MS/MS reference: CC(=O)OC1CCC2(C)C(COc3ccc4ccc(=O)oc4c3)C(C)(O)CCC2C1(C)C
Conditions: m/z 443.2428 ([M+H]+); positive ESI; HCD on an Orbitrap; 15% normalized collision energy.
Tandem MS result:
95.0854|0.03 = C7H11+;109.1011|0.05 = C8H13+;
133.1011|0.03 = C10H13+;147.1167|0.04 = C11H15+;
161.1325|0.03 = C12H17+;163.0390|0.17 = C9H7O3+;
203.1794|0.43 = C15H23+;215.0703|0.03 = C13H11O3+;
221.1900|0.03 = C15H25O+;269.1172|0.02 = C17H17O3+;
365.2105|0.33 = C24H29O3+;383.2214|1.00 = C24H31O4+
